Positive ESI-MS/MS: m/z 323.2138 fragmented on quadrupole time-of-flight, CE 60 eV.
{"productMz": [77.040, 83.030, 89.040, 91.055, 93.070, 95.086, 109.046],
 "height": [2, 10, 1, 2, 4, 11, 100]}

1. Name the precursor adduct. [M+H]+
2. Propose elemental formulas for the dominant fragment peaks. 109.046 C7H6F+, 95.086 C7H11+, 93.070 C7H9+
3. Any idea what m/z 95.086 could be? C7H11+
4. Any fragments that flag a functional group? 109.046 = fluorobenzyl
5. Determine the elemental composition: C18H27FN2O2
6. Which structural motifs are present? alcohol; urea; benzene ring; aryl fluoride
7. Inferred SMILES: CC(CCc1cccc(F)c1)NC(=O)NC1CCC(CO)CC1
